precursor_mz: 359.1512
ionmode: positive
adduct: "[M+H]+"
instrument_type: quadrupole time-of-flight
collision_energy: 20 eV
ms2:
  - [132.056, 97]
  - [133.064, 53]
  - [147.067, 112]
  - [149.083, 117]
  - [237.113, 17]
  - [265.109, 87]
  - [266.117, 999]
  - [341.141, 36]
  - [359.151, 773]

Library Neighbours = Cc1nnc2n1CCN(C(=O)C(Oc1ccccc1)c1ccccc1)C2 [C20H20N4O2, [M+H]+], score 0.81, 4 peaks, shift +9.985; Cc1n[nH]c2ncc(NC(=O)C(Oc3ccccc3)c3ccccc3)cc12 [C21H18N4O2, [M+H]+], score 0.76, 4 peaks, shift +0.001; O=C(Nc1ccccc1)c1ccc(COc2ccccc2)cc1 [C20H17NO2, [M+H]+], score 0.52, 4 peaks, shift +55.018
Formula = C21H18N4O2
Fragments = 265.109 C15H13N4O+, 149.083 C7H9N4+, 147.067 C7H7N4+, 133.064 C9H9O+, 132.056 C7H6N3+
Rdbe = 15
Smiles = O=C(NCc1nnc2ccccn12)C(Oc1ccccc1)c1ccccc1
